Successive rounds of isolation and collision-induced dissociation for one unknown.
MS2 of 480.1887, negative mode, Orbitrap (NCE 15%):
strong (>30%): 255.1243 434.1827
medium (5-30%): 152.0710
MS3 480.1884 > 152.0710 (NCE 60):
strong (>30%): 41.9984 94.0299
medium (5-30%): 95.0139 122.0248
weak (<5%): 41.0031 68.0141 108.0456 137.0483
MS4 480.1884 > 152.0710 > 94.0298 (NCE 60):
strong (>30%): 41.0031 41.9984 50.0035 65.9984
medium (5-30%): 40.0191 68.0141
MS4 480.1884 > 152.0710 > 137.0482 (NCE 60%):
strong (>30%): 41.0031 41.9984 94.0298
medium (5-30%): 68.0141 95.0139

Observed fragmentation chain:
C24H26N5O6- -(C16H16N4O4)-> C8H10NO2- -(C3H6O)-> C5H4NO-
C24H26N5O6- -(C16H16N4O4)-> C8H10NO2- -(CH3)-> C7H7NO2-
{"adduct": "[M+HCOO]-", "formula": "C23H25N5O4", "smiles": "COc1cc(NC(=O)Nc2cccc(-c3ccc(N4CCOCC4)nn3)c2)cc(OC)c1", "name": "3-(3,5-DIMETHOXYPHENYL)-1-{3-[6-(MORPHOLIN-4-YL)PYRIDAZIN-3-YL]PHENYL}UREA"}
